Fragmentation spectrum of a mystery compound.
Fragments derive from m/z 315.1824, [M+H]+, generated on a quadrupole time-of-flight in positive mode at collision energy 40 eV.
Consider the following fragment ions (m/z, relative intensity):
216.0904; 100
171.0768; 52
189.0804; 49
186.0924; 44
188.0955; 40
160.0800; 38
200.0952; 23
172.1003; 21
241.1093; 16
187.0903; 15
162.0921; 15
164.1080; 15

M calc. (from [M+H]+): 315.1824 - 1.0073 = 314.1751 Da
Mass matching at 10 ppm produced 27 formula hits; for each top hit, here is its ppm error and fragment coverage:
C12H25F3N4S -0.3 ppm, 56%
C10H22N10S +0.5 ppm, 58%
C17H22N4O2 +2.7 ppm, 75%
C12H23ClN8 +5.4 ppm, 70%
Given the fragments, C17H22N4O2 is the most plausible formula (+2.7 ppm; RDBE 9).
Candidate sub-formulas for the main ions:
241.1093 C13H13N4O+, loss of C4H10O
164.1080 C10H14NO+, loss of C7H9N3O
162.0921 C10H12NO+, loss of C7H11N3O
Record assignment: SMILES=COc1ccc2c(c1NC(=O)c1cn(C(C)(C)C)nn1)CCC2; formula=C17H22N4O2
